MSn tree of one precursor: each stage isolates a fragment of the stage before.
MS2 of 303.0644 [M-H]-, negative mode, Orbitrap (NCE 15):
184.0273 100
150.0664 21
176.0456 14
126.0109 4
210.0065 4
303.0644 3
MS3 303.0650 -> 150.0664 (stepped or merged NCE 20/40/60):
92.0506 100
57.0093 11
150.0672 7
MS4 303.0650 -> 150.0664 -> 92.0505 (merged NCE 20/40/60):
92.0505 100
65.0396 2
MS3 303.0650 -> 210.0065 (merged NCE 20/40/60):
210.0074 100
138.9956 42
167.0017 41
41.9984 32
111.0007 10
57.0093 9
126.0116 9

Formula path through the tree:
C14H12ClN4O2- -(C7H4ClNO)-> C7H8N3O- -(CH2N2O)-> C6H6N-
C14H12ClN4O2- -(C6H7N)-> C8H5ClN3O2-
MolecularFormula: C14H13ClN4O2
Putative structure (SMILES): Clc1ccc(NC(=O)NNC(=O)Nc2ccccc2)cc1
Any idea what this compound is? N-(4-chlorophenyl)-N'-phenylhydrazine-1,2-dicarboxamide
